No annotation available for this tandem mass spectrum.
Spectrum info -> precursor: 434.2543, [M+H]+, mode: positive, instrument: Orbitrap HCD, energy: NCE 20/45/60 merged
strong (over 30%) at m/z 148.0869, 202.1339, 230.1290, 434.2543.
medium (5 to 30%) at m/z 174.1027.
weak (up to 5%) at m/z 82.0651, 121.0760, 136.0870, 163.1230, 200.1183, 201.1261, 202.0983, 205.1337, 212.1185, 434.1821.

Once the [M+H]+ adduct is accounted for, M = 434.2543 - 1.0073 = 433.2470 Da.
Accurate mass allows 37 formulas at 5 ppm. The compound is C25H31N5O2 (-1.7 ppm, 13 rings plus double bonds).
So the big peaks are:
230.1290 C13H16N3O+, loss of C12H16N2O
202.1339 C12H16N3+, loss of C13H16N2O2
201.1261 C12H15N3+, loss of C13H17N2O2
174.1027 C10H12N3+, loss of C15H20N2O2
148.0869 C8H10N3+, loss of C17H22N2O2
Here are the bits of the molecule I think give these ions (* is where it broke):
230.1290 *C(=O)C1CCN(c2cc3c(nn2)CCC3)CC1
202.1339 *C1CCN(c2cc3c(nn2)CCC3)CC1
201.1261 *C1CCN(c2cc3c(nn2)CCC3)CC1
Output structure c1(N2CCC(C(=O)N3CCN(c4ccc(C(C)=O)cc4)CC3)CC2)cc2c(nn1)CCC2, formula C25H31N5O2.
